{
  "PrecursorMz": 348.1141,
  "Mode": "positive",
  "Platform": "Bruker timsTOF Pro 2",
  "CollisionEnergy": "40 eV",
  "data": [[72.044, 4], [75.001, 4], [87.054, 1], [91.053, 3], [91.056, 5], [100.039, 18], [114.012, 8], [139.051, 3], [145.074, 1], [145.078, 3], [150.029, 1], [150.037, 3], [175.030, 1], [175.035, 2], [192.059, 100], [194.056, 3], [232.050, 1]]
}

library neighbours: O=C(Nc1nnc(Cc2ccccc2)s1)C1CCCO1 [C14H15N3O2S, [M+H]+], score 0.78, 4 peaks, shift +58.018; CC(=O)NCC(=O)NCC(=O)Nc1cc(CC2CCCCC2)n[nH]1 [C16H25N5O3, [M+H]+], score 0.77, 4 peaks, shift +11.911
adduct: [M+H]+
formula: C15H17N5O3S
diagnostic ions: 91.053 = benzyl/tropylium
smiles: CC(=O)NCC(=O)NCC(=O)Nc1nnc(Cc2ccccc2)s1
